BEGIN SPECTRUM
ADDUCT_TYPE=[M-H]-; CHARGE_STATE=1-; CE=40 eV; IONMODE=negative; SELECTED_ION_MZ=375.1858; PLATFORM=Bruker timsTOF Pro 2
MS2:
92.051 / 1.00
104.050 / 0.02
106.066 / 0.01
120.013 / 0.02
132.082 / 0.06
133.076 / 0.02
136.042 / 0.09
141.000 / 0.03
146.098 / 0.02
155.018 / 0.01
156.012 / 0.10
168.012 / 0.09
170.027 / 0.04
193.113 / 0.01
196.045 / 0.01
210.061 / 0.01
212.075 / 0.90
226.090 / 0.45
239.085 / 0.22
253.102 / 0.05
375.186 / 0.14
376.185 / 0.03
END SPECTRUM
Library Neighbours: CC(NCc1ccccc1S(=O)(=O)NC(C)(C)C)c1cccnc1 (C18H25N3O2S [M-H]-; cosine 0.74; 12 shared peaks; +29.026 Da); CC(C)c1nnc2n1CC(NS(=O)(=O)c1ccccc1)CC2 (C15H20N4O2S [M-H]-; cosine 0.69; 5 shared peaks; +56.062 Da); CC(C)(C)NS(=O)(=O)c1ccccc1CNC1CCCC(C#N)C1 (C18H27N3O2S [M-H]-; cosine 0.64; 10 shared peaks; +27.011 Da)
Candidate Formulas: C19H28N4O2S (-0.6 ppm), C27H24N2 (-2.3 ppm), C11H29FN6O5S (+7.1 ppm); 64 CHNOPSFCl formulas within 10 ppm
Formula: C19H28N4O2S
Fragments: 226.090 C11H16NO2S-; 212.075 C10H14NO2S-; 92.051 C6H6N-
Groups: secondary amine, sulfonamide, benzene ring, pyridine
Smiles: CC(C)(C)NS(=O)(=O)c1ccccc1CNCc1cnccc1N(C)C
Name: N-tert-butyl-2-[({[4-(dimethylamino)pyridin-3-yl]methyl}amino)methyl]benzene-1-sulfonamide
